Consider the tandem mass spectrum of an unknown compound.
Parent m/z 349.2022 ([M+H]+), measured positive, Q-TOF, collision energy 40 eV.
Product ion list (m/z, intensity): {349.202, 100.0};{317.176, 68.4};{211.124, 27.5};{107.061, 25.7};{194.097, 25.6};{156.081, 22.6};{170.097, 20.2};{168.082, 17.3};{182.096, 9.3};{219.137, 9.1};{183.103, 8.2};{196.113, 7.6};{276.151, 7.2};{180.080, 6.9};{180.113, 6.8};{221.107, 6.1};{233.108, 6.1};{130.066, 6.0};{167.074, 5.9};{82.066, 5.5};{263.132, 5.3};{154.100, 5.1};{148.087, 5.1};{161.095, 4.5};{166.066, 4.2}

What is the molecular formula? C21H24N4O. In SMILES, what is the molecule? COCc1nc(C)cc(N2CCC(c3ccnc4ccccc34)CC2)n1.
